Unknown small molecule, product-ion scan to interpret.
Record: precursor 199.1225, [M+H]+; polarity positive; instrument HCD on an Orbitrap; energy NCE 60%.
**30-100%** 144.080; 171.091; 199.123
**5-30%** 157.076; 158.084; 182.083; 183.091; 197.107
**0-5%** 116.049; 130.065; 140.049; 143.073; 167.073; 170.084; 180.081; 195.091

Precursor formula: C13H15N2+. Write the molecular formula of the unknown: C13H14N2. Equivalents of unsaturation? 8. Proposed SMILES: Nc1c2c(nc3ccccc13)CCCC2. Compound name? Tacrine.
